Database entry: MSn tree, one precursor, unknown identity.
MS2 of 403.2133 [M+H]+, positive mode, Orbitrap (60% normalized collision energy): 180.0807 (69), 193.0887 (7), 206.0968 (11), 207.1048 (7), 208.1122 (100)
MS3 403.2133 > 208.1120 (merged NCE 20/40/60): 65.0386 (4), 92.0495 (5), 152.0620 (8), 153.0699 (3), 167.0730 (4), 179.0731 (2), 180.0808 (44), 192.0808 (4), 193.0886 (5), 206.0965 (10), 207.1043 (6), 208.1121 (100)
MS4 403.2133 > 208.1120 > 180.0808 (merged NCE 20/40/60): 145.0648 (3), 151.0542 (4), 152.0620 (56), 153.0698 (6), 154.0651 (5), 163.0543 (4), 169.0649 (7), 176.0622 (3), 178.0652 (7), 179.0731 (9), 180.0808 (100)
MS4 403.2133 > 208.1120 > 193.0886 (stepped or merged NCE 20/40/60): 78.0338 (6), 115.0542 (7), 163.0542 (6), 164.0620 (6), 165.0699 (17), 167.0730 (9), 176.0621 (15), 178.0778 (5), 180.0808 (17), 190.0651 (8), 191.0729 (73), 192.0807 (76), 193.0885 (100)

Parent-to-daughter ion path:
C24H27N4O2+ -(C9H13N3O2)-> C15H14N+ -(C2H4)-> C13H10N+
C24H27N4O2+ -(C9H13N3O2)-> C15H14N+ -(CH3)-> C14H11N+
1. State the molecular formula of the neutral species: C24H26N4O2
2. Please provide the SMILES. CCN(C(=O)c1cc2n(n1)CCCO2)C(c1cccnc1)c1ccc2c(c1)CCC2
